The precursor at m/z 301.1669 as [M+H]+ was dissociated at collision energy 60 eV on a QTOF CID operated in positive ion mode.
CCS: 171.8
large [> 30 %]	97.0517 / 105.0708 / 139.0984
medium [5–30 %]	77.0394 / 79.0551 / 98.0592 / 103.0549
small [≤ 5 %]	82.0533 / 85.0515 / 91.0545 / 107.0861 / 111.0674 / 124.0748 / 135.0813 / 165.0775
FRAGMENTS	139.0984 C6H11N4+, 105.0708 C8H9+, 97.0517 C3H5N4+
FORMULA	C16H20N4O2
GROUPS	amide, methoxy, benzene ring
SMILES	n1nc(NC(=O)Cc2cc(C)ccc2OC)n2c1CCCC2
